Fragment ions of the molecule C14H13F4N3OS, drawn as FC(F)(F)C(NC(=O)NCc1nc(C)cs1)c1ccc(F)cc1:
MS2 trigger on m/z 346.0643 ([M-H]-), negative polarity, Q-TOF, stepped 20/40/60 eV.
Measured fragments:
[98.0071 / 59 C4H4NS-, 100.0194 / 18 C7H2N-, 120.0250 / 50 C7H3FN-, 152.0317 / 89 C8H4F2N-, 153.0132 / 100 C6H5N2OS-, 172.0380 / 37 C8H5F3N-, 174.0234 / 18, 194.0299 / 48 C9H4F2N2O-, 198.0183 / 23, 276.0616 / 8 C13H11FN3OS-, 326.0586 / 26 C14H11F3N3OS-, 346.0643 / 11 C14H12F4N3OS-]
